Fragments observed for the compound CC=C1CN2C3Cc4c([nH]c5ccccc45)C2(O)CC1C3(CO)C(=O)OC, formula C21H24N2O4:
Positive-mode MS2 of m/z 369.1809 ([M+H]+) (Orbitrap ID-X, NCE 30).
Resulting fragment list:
mz,intensity,formula
132.081,34,C9H10N+
159.092,62,C10H11N2+
166.086,999,C9H12NO2+
174.091,113,C11H12NO+
184.076,49,C12H10NO+
201.102,121,C12H13N2O+
238.108,40,C12H16NO4+
265.134,117,C17H17N2O+
307.145,34,C19H19N2O2+
327.171,46,C19H23N2O3+
351.170,35,C21H23N2O3+
369.181,318,C21H25N2O4+
